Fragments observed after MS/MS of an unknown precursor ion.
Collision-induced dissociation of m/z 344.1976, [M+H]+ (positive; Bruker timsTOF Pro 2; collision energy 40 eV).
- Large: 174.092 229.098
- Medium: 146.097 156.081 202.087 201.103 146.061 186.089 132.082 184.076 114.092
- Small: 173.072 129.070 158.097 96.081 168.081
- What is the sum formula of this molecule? C19H25N3O3
- Top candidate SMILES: CCc1ocnc1C(=O)Nc1cccc(CN2CCC(CO)CC2)c1
- Compound: 5-ethyl-N-(3-{[4-(hydroxymethyl)piperidin-1-yl]methyl}phenyl)-1,3-oxazole-4-carboxamide
